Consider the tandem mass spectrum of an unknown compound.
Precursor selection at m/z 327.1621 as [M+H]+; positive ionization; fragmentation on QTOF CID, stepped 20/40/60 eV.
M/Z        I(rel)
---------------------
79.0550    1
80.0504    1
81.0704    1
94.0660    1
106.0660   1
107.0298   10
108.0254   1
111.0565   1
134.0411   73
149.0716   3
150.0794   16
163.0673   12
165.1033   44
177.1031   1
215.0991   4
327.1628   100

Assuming [M+H]+, what neutral mass results? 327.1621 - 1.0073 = 326.1548 Da.
Mass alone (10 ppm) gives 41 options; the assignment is C18H19FN4O, error +1.6 ppm, RDBE 11.
Peak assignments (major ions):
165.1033 C9H13N2O+, loss of C9H7FN2
163.0673 C9H8FN2+, loss of C9H12N2O
150.0794 C8H10N2O+, loss of C10H10FN2
134.0411 C8H5FN+, loss of C10H15N3O
107.0298 C7H4F+, loss of C11H16N4O
Fragment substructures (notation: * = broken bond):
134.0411 *Cc1cc(C#N)ccc1F
107.0298 *Cc1cc(*)ccc1F
The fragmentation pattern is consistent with N#Cc1ccc(F)c(CN2CCC3(CC2)CC3c2nnc(C)o2)c1, formula C18H19FN4O.
